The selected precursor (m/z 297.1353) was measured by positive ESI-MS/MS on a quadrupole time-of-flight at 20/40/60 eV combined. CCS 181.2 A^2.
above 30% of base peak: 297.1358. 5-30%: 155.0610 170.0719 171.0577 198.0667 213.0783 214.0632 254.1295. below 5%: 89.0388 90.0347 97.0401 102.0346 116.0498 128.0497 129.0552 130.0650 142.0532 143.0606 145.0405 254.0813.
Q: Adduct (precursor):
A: [M+H]+
Q: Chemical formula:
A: C16H16N4O2
Q: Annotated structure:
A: n1oc(CC(C)C)nc1-c1ccc(Oc2ncccn2)cc1
